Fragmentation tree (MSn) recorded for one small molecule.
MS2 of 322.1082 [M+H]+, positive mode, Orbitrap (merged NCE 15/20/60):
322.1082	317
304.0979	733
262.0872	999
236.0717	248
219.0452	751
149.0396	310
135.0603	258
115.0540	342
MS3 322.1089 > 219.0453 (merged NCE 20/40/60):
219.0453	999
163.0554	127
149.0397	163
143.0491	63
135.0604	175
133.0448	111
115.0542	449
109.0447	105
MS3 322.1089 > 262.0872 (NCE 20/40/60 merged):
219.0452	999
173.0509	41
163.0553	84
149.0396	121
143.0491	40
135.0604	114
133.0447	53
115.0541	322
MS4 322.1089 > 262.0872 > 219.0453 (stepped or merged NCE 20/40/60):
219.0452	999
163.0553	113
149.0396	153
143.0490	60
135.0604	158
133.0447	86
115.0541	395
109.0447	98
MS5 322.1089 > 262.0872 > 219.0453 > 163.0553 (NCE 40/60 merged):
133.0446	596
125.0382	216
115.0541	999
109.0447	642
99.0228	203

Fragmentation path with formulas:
C16H17FNO5+ -(C4H9NO2)-> C12H8FO3+
C16H17FNO5+ -(C2H4O2)-> C14H13FNO3+ -(C2H5N)-> C12H8FO3+ -(C2O2)-> C10H8FO+
Formula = C16H16FNO5
Smiles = CC(CC(=O)O)NC(=O)c1ccc(COc2ccc(F)cc2)o1
